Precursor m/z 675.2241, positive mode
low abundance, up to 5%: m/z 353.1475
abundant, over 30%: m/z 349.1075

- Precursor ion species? [2M+Na]+
- Chemical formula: C17H15FN4O2
- Parent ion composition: C34H30F2N8NaO4+
- Instrument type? Bruker timsTOF Pro 2
- Which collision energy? 20 eV
- CCS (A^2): 246.1
